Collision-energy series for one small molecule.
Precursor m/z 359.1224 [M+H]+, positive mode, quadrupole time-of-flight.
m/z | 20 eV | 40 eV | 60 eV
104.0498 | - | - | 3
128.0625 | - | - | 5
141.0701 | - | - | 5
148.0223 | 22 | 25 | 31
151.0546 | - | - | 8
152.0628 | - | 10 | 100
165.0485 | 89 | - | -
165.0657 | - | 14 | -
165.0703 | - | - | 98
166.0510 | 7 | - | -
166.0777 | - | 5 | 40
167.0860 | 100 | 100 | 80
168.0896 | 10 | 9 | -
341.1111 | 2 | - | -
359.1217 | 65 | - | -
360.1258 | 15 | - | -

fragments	167.0860 C13H11+; 166.0777 C13H10+; 165.0703 C13H9+; 165.0485 C8H9N2S+; 148.0223 C8H6NS+
formula	C22H18N2OS
smiles	O=C(NCc1nc2ccccc2s1)C(c1ccccc1)c1ccccc1
